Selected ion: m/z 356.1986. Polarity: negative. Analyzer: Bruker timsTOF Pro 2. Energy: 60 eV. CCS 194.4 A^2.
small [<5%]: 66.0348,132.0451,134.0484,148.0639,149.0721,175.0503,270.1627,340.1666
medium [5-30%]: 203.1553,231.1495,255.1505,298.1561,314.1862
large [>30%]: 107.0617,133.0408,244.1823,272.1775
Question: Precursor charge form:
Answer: [M-H]-
Question: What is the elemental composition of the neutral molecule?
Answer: C20H27N3O3
Question: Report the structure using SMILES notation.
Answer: CC(=O)Nc1cc(NC(C)=O)cc(C(=O)N2CCC3CCCCC3C2)c1
